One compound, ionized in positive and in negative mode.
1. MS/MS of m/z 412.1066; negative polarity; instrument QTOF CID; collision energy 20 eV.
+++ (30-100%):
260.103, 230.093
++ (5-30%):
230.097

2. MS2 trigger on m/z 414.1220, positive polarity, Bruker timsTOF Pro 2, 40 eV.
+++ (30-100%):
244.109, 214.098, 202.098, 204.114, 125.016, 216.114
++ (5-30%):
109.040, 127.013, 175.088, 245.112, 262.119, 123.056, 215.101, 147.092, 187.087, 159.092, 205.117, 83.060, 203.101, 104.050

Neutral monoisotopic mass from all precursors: 413.1139 from 412.1066 as [M-H]-, 413.1147 from 414.1220 as [M+H]+.
{"formula": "C21H20ClN3O4", "fragments": "from the [M+H]+ precursor, 244.109 C13H14N3O2+; 214.098 C12H12N3O+; 204.114 C11H14N3O+; 202.098 C11H12N3O+; 125.016 C7H6Cl+", "smiles": "O=C(Cc1ccc(Cl)cc1)OCC(=O)Nc1c(C)n(C)n(-c2ccccc2)c1=O"}
